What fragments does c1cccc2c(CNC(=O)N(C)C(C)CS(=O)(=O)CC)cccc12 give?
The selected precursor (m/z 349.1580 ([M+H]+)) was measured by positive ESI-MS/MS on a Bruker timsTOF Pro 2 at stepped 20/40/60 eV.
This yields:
72.0809 5 C4H10N+
81.0005 5 CH5O2S+
109.0323 9 C3H9O2S+
115.0548 9
141.0704 75 C11H9+
166.0902 100 C6H16NO2S+
168.0870 6
Collision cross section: 181.6
